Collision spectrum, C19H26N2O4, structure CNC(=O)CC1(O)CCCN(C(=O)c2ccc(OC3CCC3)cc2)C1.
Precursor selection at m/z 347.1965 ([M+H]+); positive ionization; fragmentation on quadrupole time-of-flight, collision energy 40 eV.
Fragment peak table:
93.0335 <32>, 96.0810 <125>, 121.0288 <1000>, 155.1183 <32>, 175.0759 <242>
Collision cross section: 188.8
